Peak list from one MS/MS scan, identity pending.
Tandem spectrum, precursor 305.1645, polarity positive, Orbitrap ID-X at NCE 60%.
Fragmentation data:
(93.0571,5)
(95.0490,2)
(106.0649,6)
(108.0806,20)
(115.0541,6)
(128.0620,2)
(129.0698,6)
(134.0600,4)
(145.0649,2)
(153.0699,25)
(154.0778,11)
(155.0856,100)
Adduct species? [M+H]+
What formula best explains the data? C20H20N2O
Output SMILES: Cc1ccc(N)cc1C(=O)NC(C)c1cccc2ccccc12
